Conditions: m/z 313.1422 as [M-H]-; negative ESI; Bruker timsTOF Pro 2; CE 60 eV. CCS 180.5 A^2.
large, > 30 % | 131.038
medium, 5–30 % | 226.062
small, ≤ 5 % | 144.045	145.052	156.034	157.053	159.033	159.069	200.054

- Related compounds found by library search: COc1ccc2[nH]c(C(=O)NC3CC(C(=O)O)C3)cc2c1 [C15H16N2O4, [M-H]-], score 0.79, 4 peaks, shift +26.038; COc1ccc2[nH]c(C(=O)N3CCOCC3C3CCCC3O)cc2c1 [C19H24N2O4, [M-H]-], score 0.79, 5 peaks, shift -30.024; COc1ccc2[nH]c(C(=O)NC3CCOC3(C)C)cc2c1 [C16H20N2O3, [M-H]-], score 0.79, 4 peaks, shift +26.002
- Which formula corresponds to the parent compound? C15H18N6O2
- Peak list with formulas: 144.045 C9H6NO-
- Structural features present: amide; benzene ring; indole
- Identify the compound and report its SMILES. CCOc1ccc2cc(C(=O)NC(C)c3nnnn3C)[nH]c2c1
